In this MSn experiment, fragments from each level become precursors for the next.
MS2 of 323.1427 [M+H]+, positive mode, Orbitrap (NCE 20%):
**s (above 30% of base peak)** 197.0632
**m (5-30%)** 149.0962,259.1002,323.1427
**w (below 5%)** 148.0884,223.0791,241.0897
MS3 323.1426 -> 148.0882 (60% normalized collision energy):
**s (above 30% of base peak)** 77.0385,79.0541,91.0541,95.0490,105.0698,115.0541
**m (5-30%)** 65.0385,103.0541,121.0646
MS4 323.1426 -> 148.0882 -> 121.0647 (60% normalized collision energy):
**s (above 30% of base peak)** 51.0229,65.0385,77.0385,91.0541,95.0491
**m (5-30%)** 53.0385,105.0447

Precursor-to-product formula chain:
C16H23N2O3S+ -(C6H11N2O2S)-> C10H12O+ -(C2H3)-> C8H9O+
What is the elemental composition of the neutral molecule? C16H22N2O3S. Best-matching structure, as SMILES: Cc1ccn(S(=O)(=O)c2cc(C(C)(C)C)ccc2OCC)n1. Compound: 1-(5-tert-butyl-2-ethoxyphenyl)sulfonyl-3-methylpyrazole.
